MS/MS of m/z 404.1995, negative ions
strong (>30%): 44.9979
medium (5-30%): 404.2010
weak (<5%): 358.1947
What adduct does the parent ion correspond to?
[M+HCOO]-
Formula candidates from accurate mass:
C21H30NO2P (-0.3 ppm), C20H26FN3O2 (+1.1 ppm), C14H32Cl2FN5 (-1.6 ppm), C15H27ClFN7 (+3.5 ppm); 20 CHNOPSFCl formulas within 5 ppm
Formula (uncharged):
C20H26FN3O2
What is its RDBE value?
9
Functional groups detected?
amide; urea; benzene ring; piperidine; aryl fluoride
Tentative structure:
O=C(NCC1(c2ccc(F)cc2)CC1)NC1CCN(C(=O)C2CC2)CC1
Instrument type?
Orbitrap ID-X
Collision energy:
merged NCE 15/20/60
